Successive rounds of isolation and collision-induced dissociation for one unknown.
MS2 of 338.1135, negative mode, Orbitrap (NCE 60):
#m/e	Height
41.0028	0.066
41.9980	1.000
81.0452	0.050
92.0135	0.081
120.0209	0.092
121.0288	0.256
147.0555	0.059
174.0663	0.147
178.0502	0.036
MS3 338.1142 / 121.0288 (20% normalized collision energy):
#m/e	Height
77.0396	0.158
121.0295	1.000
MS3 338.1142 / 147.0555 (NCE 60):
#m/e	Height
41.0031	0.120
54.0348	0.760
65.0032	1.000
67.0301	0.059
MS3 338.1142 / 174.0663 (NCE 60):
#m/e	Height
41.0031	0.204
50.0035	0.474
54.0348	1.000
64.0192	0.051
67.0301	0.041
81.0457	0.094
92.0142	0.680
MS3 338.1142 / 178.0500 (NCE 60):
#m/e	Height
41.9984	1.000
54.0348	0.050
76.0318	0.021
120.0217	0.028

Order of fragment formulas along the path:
C18H16N3O4-, minus C11H11N3O2 gives C7H5O2-
C18H16N3O4-, minus C10H9NO3 gives C8H7N2O-
C18H16N3O4-, minus C9H8O3 gives C9H8N3O-
C18H16N3O4-, minus C9H8N2O gives C9H8NO3-
Q: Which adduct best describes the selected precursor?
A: [M-H]-
Q: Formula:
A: C18H17N3O4
Q: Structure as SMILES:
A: COC(=O)c1ccc(C(=O)NCc2ccc(-c3ccnn3C)o2)cc1
